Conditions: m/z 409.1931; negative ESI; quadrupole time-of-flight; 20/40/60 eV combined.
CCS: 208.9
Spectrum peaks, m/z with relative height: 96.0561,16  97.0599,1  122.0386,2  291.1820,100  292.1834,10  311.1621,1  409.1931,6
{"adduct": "[M-H]-", "formula": "C19H30N4O4S", "groups": "amide, sulfone, tertiary amine, piperidine, pyrazole", "smiles": "Cc1cc(NC(=O)CN2CCCC3(CCOCC3)C2)n(C2CCS(=O)(=O)C2)n1"}
